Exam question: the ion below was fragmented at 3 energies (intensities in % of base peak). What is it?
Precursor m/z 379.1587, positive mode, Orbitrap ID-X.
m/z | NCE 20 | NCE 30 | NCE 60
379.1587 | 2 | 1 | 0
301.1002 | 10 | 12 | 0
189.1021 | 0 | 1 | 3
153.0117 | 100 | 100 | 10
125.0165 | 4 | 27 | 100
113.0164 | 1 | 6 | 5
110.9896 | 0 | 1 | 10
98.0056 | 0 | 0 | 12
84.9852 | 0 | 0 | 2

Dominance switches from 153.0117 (C6H5N2OS+) to 125.0165 (C5H5N2S+) across the collision energy range.
Which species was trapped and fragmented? [M+H]+. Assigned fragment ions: 153.0117 C6H5N2OS+; 125.0165 C5H5N2S+. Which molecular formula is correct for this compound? C21H22N4OS. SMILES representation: N#Cc1c2c(c3c(c1NC(=O)CSc1ncccn1)CCCC3)CCCC2. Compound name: N-(10-cyano-1,2,3,4,5,6,7,8-octahydrophenanthren-9-yl)-2-(pyrimidin-2-ylsulfanyl)acetamide.
